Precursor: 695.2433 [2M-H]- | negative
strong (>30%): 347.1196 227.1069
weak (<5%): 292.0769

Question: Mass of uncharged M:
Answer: 348.1256
Question: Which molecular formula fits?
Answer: C16H20N4O3S
Question: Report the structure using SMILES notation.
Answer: Cc1cc(NC(=O)c2cc(S(=O)(=O)NC3CC3)ccc2C)n(C)n1
Question: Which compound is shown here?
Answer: 5-(cyclopropylsulfamoyl)-N-(1,3-dimethyl-1H-pyrazol-5-yl)-2-methylbenzamide
Question: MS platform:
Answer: Bruker timsTOF Pro 2
Question: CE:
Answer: stepped 20/40/60 eV
Question: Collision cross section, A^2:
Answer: 245.1
